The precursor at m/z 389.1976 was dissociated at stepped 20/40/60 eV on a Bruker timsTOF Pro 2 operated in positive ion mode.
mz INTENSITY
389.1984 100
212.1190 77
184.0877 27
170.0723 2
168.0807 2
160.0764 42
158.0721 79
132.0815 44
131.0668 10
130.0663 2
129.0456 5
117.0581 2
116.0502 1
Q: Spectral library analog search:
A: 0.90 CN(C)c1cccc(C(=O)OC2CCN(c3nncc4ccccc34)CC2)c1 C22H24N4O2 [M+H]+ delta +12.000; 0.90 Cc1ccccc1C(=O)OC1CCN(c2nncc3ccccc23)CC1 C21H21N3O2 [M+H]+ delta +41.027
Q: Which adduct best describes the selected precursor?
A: [M+H]+
Q: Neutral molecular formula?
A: C23H24N4O2
Q: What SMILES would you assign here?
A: CN1CCc2ccc(C(=O)OC3CCN(c4nncc5ccccc45)CC3)cc21
Q: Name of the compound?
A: 1-(phthalazin-1-yl)piperidin-4-yl 1-methyl-2,3-dihydro-1H-indole-6-carboxylate
